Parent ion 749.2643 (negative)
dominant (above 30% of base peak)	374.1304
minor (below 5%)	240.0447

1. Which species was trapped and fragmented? [2M-H]-
2. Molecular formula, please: C17H21N5O3S
3. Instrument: Bruker timsTOF Pro 2
4. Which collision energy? stepped 20/40/60 eV
5. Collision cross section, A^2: 262.2
